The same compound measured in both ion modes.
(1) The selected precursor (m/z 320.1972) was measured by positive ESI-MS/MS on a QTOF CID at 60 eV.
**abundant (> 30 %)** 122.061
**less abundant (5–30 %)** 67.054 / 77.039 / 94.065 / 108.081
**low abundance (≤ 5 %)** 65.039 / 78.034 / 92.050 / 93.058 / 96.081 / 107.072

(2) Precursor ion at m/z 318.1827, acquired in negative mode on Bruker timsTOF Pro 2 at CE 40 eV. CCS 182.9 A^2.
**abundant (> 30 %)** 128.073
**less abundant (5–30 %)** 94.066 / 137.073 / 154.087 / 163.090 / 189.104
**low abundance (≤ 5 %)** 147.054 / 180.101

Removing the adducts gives 319.1899 from 320.1972 as [M+H]+; 319.1900 from 318.1827 as [M-H]-.
Empirical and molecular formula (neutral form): C17H25N3O3. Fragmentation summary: from the [M-H]- precursor, 163.090 C9H11N2O-; 154.087 C8H12NO2-; 137.073 C7H9N2O-; 128.073 C6H10NO2-; 94.066 C6H8N-. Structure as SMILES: Cc1ccc(C(=O)NC2CC(N(CC(=O)O)CC3CC3)C2)n1C.
